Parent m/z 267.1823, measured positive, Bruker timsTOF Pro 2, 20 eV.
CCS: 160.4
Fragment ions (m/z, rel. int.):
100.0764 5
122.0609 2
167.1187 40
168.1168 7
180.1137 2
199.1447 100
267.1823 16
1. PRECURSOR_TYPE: [M+H]+
2. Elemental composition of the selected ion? C13H23N4O2+
3. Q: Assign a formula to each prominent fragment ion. 199.1447 C10H19N2O2+, 167.1187 C9H15N2O+, 100.0764 C5H10NO+
4. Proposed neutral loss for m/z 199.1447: C3H4N2
5. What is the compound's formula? C13H22N4O2
6. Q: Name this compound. 3-[(4R)-2-(1H-imidazol-2-yl)-4-methoxypyrrolidin-1-yl]-N,N-dimethylpropanamide
7. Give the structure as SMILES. COC1CC(c2ncc[nH]2)N(CCC(=O)N(C)C)C1
